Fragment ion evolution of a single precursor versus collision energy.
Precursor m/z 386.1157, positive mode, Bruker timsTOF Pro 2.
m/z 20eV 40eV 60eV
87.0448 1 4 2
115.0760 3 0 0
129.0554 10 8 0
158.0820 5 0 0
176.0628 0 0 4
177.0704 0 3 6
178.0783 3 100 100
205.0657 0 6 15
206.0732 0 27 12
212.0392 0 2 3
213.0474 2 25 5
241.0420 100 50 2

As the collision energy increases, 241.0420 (C15H10ClO+) gives way to 178.0783 (C14H10+) as the dominant ion.
Anyone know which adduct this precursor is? [M+H]+
Main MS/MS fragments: 241.0420 C15H10ClO+, 213.0474 C14H10Cl+, 205.0657 C15H9O+, 178.0783 C14H10+, 129.0554 C6H9O3+
What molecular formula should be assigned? C21H20ClNO4
Give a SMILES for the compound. O=C(CC1OCCCO1)NCc1oc2ccc(Cl)cc2c1-c1ccccc1
